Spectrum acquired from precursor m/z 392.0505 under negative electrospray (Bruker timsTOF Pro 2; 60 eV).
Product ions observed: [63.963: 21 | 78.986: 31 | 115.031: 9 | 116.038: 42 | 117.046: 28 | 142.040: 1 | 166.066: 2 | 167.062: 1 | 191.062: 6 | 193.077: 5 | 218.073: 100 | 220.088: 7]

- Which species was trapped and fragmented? [M-H]-
- m/z 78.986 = CH3O2S-
- What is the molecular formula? C15H15N5O4S2
- From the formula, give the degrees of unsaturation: 11
- Structure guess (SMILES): CS(=O)(=O)Cc1ccccc1NS(=O)(=O)c1cccc(-n2cnnn2)c1
